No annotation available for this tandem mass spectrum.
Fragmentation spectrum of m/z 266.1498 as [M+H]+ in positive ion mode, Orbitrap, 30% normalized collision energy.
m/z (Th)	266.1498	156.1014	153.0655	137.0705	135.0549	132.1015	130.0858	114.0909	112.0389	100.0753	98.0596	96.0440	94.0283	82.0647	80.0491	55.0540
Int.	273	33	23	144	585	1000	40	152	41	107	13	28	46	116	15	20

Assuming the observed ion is [M+H]+, M is 266.1498 - 1.0073 = 265.1425 Da.
We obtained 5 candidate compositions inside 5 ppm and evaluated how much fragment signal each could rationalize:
C13H19N3O3 -0.4 ppm, 100%
C7H20N7O2P +3.4 ppm, 65%
C10H20FN3O4 -4.8 ppm, 63%
Fragment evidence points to C13H19N3O3; deviation -0.4 ppm, 6 rings plus double bonds.
Sub-formulas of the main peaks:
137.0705 C7H9N2O+, loss of C6H11NO2
135.0549 C7H7N2O+, loss of C6H13NO2
132.1015 C6H14NO2+, loss of C7H6N2O
114.0909 C6H12NO+, loss of C7H8N2O2
100.0753 C5H10NO+, loss of C8H10N2O2
94.0283 C5H4NO+, loss of C8H16N2O2
82.0647 C5H8N+, loss of C8H12N2O3
Each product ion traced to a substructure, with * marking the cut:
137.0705 *C(=O)c1cnc(C)nc1C
135.0549 *C(=O)c1cnc(C)nc1C
132.1015 *N1CC(OC)CC1CO
114.0909 *CC1CC(OC)CN1*
Final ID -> COC1CC(CO)N(C(=O)c2cnc(C)nc2C)C1 | C13H19N3O3
